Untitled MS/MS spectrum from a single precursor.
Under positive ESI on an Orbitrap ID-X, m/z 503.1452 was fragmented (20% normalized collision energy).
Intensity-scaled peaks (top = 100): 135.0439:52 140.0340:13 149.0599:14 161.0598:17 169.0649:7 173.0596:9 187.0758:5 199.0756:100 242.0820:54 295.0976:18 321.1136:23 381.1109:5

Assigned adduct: [M+H-H2O]+. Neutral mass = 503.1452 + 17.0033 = 520.1485 Da.
Mass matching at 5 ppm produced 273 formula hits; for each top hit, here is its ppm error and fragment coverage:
C22H21N10O4P 0.0 ppm, 100%
C14H22F5N10O4P +0.3 ppm, 100%
C23H21ClN10O3 -0.3 ppm, 100%
C27H24N2O9 +0.6 ppm, 100%
Fragment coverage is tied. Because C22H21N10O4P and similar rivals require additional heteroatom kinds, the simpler C27H24N2O9 is chosen (+0.6 ppm; RDBE 17).
Assigned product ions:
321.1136 C20H17O4+, loss of C7H6N2O4
295.0976 C18H15O4+, loss of C9H8N2O4
242.0820 C14H12NO3+, loss of C13H11NO5
199.0756 C13H11O2+, loss of C14H12N2O6
161.0598 C10H9O2+, loss of C17H14N2O6
149.0599 C9H9O2+, loss of C18H14N2O6
135.0439 C8H7O2+, loss of C19H16N2O6
The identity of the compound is O=C(Oc1ccc([N+](=O)[O-])cc1)N1CCC(C(O)(c2ccc3c(c2)OCO3)c2ccc3c(c2)OCO3)CC1, formula C27H24N2O9.
So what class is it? Benzodioxoles
